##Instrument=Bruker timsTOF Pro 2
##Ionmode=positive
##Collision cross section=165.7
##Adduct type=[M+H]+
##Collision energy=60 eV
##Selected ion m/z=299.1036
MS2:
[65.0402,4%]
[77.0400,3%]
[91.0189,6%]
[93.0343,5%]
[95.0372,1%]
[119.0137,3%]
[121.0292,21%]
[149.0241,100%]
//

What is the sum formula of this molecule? C16H14N2O4
Canonical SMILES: CC1CN(C(=O)c2cccc3c2OCO3)c2cccnc2O1
